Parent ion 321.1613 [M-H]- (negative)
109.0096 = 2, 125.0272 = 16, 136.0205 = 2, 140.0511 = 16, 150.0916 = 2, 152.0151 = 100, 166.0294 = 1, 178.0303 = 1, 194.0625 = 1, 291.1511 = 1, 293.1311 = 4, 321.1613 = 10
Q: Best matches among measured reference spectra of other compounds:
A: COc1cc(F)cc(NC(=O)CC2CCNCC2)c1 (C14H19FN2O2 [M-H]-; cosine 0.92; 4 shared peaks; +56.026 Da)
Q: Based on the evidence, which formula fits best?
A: C17H23FN2O3
Q: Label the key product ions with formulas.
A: 293.1311 C15H18FN2O3-, 152.0151 C7H3FNO2-, 140.0511 C7H7FNO-
Q: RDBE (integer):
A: 7
Q: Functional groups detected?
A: amide; methoxy; tertiary amine; benzene ring; morpholine; aryl fluoride
Q: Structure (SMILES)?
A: COc1cc(NC(=O)C2COCCN2CC2CCC2)ccc1F
Q: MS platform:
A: Bruker timsTOF Pro 2
Q: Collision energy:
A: 40 eV
Q: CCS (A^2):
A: 179.6
